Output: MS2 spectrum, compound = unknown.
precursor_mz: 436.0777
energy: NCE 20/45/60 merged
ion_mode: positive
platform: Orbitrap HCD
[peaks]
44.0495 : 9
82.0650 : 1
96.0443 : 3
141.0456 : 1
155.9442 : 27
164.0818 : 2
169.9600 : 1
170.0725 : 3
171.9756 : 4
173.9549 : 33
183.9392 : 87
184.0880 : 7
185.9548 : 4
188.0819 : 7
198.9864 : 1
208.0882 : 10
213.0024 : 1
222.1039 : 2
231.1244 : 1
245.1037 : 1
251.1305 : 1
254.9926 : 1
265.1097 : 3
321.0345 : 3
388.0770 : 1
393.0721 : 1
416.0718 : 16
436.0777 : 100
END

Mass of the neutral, [M+H]+ basis: 436.0777 - 1.0073 = 435.0704 Da
The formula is C18H19BrFN5O2 (-0.4 ppm, RDBE 11).
Interpreting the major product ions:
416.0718 C18H19BrN5O2+, loss of hydrogen fluoride (FH)
208.0882 C10H11FN3O+, loss of C8H9BrN2O
183.9392 C6H3BrNO+, loss of C12H17FN4O
155.9442 C5H3BrN+, loss of C13H17FN4O2
44.0495 C2H6N+, loss of C16H14BrFN4O2
Fragment-to-structure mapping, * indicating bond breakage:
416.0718 *c1c(CC)nc(N2CC3CN(C(=O)c4cncc(Br)c4)CC3C2)[nH]c1=O
208.0882 *C1CN(c2nc(CC)c(F)c(=O)[nH]2)CC1*
183.9392 *C(=O)c1cncc(Br)c1
155.9442 *c1cncc(Br)c1
Record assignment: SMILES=CCc1nc(N2CC3CN(C(=O)c4cncc(Br)c4)CC3C2)[nH]c(=O)c1F; formula=C18H19BrFN5O2
